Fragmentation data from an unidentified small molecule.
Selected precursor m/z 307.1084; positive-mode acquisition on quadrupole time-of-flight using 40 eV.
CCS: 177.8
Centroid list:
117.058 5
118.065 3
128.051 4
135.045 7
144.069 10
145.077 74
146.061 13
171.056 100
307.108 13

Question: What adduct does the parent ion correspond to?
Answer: [M+H]+
Question: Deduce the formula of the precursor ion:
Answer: C18H15N2O3+
Question: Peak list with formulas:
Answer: 171.056 C10H7N2O+, 146.061 C9H8NO+, 145.077 C9H9N2+, 144.069 C9H8N2+, 135.045 C8H7O2+
Question: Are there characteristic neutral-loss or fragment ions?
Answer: 135.045 = methylenedioxybenzyl or methoxybenzoyl
Question: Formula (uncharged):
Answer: C18H14N2O3
Question: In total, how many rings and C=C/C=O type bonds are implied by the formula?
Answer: 13
Question: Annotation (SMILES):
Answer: O=C(Cc1ccc2c(c1)OCO2)Nc1ccc2ncccc2c1
